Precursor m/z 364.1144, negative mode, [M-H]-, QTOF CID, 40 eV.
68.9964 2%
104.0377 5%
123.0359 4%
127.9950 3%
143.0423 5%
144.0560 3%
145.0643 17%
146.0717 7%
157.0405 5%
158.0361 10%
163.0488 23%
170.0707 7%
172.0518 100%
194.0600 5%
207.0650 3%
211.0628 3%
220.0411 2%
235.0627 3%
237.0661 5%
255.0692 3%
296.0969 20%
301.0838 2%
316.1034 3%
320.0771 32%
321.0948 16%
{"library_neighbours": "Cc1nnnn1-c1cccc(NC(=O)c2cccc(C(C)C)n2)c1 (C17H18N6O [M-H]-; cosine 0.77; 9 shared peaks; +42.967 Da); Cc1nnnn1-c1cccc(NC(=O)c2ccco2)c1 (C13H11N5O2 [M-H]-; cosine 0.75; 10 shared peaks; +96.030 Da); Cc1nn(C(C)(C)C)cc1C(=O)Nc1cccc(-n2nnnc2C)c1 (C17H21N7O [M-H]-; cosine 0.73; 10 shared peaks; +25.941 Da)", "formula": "C15H14F3N7O", "smiles": "C(n1cc(C(=O)Nc2cccc(-n3nnnc3C)c2)c(C)n1)C(F)(F)F"}
